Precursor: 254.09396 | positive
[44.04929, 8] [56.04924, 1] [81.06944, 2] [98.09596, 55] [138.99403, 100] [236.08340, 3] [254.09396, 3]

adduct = [M+H]+
neutral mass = 253.0870
formula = C13H16ClNO2
rdbe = 6
smiles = O=C(c1ccc(Cl)cc1)N1CCCCC1CO
instrument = Orbitrap ID-X
collision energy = NCE 30%
